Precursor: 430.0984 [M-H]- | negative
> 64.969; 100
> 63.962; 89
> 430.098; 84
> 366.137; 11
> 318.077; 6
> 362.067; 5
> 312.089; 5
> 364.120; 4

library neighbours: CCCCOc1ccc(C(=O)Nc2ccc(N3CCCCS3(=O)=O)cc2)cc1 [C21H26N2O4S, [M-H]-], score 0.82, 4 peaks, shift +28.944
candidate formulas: C10H22Cl2F3N7O4 (-1.3 ppm), C21H22ClN3O3S (-3.2 ppm), C16H19F2N5O5S (-4.2 ppm), C29H18ClNO (-4.7 ppm); 122 CHNOPSFCl formulas within 5 ppm
formula: C21H22ClN3O3S
fragments: 366.137 C21H21ClN3O-, 64.969 HO2S-, 63.962 O2S-
neutral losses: O2S (sulfur dioxide) to 366.137
class: Sulfanilides
smiles: c12ccccc1c(CCNC(=O)c1ccc(Cl)c(N3CCCCS3(=O)=O)c1)c[nH]2
instrument: Orbitrap ID-X
collision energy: NCE 20%
